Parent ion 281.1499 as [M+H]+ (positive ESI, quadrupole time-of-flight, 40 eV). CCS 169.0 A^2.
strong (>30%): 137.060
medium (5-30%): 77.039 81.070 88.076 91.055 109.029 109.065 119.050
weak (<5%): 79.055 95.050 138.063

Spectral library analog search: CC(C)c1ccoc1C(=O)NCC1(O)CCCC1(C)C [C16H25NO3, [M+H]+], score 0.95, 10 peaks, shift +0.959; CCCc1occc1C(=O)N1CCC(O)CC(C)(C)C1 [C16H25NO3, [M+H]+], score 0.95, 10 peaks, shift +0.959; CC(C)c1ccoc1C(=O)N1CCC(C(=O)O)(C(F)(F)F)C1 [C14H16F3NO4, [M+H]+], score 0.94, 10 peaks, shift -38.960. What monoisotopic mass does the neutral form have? 280.1423. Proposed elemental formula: C14H20N2O4. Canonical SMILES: CC(C)c1ccoc1C(=O)NCC(=O)N1CCOCC1. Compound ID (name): N-[2-(morpholin-4-yl)-2-oxoethyl]-3-(propan-2-yl)furan-2-carboxamide.
